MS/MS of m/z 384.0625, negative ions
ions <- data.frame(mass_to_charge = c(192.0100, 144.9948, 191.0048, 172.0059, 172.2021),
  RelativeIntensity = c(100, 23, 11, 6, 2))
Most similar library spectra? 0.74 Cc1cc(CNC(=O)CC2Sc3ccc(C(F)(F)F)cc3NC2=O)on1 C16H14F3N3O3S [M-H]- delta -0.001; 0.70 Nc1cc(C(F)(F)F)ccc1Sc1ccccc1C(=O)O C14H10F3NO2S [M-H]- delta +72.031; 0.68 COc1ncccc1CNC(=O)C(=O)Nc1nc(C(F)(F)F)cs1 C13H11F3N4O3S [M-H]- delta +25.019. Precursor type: [M-H]-. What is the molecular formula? C16H14F3N3O3S. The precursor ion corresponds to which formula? C16H13F3N3O3S-. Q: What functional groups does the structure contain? amide, lactam, thioether, benzene ring, trifluoromethyl. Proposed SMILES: Cc1cc(CNC(=O)CC2Sc3ccc(C(F)(F)F)cc3NC2=O)no1. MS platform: Bruker timsTOF Pro 2. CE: 40 eV. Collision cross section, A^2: 182.2.
